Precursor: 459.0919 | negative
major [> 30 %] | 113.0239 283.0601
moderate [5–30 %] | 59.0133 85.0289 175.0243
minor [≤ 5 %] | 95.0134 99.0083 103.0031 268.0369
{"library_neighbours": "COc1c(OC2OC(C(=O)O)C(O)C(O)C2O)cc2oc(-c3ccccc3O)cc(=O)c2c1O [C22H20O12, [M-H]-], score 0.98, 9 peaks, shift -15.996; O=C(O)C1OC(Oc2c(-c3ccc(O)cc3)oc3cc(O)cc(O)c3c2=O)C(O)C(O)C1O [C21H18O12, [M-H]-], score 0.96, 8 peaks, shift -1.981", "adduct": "[M-H]-", "formula": "C22H20O11", "fragments": "283.0601 C16H11O5-, 175.0243 C6H7O6-, 113.0239 C5H5O3-, 85.0289 C4H5O2-, 59.0133 C2H3O2-", "class": "Flavonoids / Flavonoid glycosides", "smiles": "c1(=O)cc(-c2ccccc2)oc2c(OC)c(OC3OC(C(=O)O)C(O)C(O)C3O)cc(O)c12", "name": "Wogonoside", "reported_from": "Scutellaria baicalensis, Scutellaria comosa and others", "instrument": "Orbitrap ID-X", "collision_energy": "20% (normalized)"}
